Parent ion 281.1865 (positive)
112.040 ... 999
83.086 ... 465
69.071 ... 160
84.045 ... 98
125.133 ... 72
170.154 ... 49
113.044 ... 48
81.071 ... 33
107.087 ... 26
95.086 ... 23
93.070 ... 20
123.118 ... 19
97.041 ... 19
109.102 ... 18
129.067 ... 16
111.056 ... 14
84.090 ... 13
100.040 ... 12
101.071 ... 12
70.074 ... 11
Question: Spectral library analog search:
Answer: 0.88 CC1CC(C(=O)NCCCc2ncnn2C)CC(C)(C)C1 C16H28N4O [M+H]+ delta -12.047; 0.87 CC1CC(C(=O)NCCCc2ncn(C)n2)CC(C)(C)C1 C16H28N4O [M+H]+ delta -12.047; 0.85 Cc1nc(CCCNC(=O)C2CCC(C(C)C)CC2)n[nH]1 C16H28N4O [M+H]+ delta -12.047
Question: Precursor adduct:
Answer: [M+H]+
Question: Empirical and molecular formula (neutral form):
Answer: C15H24N2O3
Question: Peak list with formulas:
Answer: 112.040 C5H6NO2+; 83.086 C6H11+; 69.071 C5H9+
Question: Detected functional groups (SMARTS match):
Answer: amide; methoxy
Question: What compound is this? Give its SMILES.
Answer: COc1cc(CNC(=O)C2CC(C)CC(C)(C)C2)on1
Question: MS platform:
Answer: Bruker timsTOF Pro 2
Question: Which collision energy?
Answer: 40 eV
Question: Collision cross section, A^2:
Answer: 174.2
